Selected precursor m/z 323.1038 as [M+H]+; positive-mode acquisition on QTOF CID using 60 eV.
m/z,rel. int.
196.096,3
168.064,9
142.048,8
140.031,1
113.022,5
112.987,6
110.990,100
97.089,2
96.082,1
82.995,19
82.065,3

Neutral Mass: 322.0963
Formula: C13H17F3N2O2S
Smiles: O=C(NC1CCN(CC(O)C(F)(F)F)CC1)c1ccsc1
